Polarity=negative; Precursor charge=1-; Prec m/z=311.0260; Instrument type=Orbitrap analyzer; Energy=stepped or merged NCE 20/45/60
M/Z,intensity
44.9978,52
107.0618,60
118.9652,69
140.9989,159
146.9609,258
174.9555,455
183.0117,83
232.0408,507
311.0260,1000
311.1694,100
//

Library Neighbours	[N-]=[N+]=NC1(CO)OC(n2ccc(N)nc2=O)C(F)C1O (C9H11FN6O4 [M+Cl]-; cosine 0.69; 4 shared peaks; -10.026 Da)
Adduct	[M-H]-
Candidate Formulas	C13H13ClN2O3S (-0.8 ppm), C11H15ClFO5P (+1.0 ppm), C12H10F5O2P (-1.9 ppm), C8H14Cl2N6OS (+1.9 ppm), C9H16Cl2F2O5 (-3.2 ppm); 51 CHNOPSFCl formulas within 5 ppm
Formula	C13H13ClN2O3S
Smiles	COc1cc(S(=O)(=O)Nc2cccc(C)n2)ccc1Cl
